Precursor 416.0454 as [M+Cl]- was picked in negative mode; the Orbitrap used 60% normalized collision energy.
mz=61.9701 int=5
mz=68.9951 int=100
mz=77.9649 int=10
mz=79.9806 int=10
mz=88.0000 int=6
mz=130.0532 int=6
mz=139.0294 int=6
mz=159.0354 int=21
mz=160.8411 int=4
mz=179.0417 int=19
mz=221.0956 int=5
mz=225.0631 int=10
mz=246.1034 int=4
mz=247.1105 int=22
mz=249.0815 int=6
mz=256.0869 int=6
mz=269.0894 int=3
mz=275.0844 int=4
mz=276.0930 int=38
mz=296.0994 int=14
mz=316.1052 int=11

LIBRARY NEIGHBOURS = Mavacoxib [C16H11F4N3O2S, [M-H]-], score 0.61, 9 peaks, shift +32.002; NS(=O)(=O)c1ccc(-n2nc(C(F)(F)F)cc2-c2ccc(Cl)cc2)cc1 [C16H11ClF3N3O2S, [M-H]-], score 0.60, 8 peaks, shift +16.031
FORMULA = C17H14F3N3O2S
NAME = celecoxib
SMILES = Cc1ccc(-c2cc(C(F)(F)F)nn2-c2ccc(S(N)(=O)=O)cc2)cc1
